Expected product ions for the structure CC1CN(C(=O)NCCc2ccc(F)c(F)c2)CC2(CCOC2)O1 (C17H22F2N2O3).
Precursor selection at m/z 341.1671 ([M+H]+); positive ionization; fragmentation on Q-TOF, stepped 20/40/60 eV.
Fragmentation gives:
mz 70.065, height 0.19, assignment C4H8N+
mz 82.065, height 0.10, assignment C5H8N+
mz 83.049, height 0.52, assignment C5H7O+
mz 88.076, height 0.52, assignment C4H10NO+
mz 98.060, height 0.03, assignment C5H8NO+
mz 101.038, height 0.04, assignment C8H5+
mz 101.060, height 0.03, assignment C5H9O2+
mz 110.096, height 0.03, assignment C7H12N+
mz 112.113, height 0.03, assignment C7H14N+
mz 124.076, height 0.13, assignment C7H10NO+
mz 130.065, height 0.10, assignment C9H8N+
mz 132.081, height 0.32, assignment C9H10N+
mz 140.107, height 0.09, assignment C8H14NO+
mz 141.052, height 0.07, assignment C8H7F2+
mz 158.118, height 1.00, assignment C8H16NO2+
mz 178.087, height 0.29, assignment C10H12NO2+
mz 184.097, height 0.12, assignment C9H14NO3+
mz 241.115, height 0.04, assignment C12H15F2N2O+
mz 297.160, height 0.05
mz 341.168, height 0.47, assignment C17H23F2N2O3+
